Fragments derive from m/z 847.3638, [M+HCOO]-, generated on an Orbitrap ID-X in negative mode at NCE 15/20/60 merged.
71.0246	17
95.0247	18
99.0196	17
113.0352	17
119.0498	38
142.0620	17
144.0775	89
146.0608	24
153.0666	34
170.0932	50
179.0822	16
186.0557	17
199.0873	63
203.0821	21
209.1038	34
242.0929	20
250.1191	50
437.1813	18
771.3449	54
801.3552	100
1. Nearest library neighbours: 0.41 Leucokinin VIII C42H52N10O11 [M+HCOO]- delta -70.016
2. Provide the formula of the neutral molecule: C40H50N8O10
3. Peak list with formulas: 801.3552 C40H49N8O10-, 771.3449 C39H47N8O9-, 250.1191 C12H16N3O3-, 209.1038 C9H13N4O2-, 199.0873 C12H11N2O-, 170.0932 C7H12N3O2-, 144.0775 C5H10N3O2-, 119.0498 C8H7O-
4. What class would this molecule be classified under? Organic acids and derivatives > Carboxylic acids and derivatives > Amino acids, peptides, and analogues
5. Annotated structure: CC(NC(=O)C(N)Cc1ccc(O)cc1)C(=O)NC(Cc1ccccc1)C(=O)NCC(=O)NC(Cc1ccc(O)cc1)C(=O)N1CCCC1C(=O)NC(CO)C(N)=O
6. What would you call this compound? Dermorphin
7. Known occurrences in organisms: Agalychnis callidryas
